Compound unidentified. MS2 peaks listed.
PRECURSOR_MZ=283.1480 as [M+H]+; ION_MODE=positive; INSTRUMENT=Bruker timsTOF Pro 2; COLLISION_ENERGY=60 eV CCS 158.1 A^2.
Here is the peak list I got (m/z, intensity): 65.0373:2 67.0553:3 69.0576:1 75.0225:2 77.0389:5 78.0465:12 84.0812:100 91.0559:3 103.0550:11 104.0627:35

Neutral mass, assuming [M+H]+: 283.1480 - 1.0073 = 282.1407 Da.
Mass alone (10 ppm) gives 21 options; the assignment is C14H22N2O2S, error +1.9 ppm, RDBE 5.
Fragment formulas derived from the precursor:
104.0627 C8H8+, loss of C6H15N2O2S
103.0550 C8H7+, loss of C6H16N2O2S
84.0812 C5H10N+, loss of C9H13NO2S; tetrahydropyridinium (piperidine type)
78.0465 C6H6+, loss of C8H17N2O2S
77.0389 C6H5+, loss of C8H18N2O2S; phenyl
On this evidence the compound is N-{[4-(methanesulfonylmethyl)phenyl]methyl}piperidin-3-amine (C14H22N2O2S), SMILES CS(=O)(=O)Cc1ccc(CNC2CCCNC2)cc1.
